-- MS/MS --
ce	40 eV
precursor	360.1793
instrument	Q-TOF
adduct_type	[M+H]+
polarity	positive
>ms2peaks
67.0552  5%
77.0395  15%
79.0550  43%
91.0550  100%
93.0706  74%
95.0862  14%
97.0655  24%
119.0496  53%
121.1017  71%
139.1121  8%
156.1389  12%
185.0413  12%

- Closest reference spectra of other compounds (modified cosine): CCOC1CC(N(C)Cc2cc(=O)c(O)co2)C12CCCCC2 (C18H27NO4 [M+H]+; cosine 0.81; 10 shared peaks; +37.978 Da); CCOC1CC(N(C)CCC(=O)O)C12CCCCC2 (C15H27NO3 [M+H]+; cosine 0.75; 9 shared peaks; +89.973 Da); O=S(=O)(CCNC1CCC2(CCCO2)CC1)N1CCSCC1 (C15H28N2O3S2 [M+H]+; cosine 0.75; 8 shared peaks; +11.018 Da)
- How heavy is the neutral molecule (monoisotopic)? 359.1708
- Formula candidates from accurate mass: C12H29N3O7S (-1.7 ppm), C18H24F3NO3 (+3.3 ppm), C10H26FN7O4S (-8.6 ppm), C9H26FN9OS2 (+9.6 ppm); 55 CHNOPSFCl formulas within 10 ppm
- Predicted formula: C18H24F3NO3
- Which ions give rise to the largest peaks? 156.1389 C9H18NO+; 121.1017 C9H13+; 119.0496 C8H7O+; 97.0655 C6H9O+; 95.0862 C7H11+
- Elucidated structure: O(c1ccccc1C(CO)NC1CCC2(CCCO2)CC1)C(F)(F)F
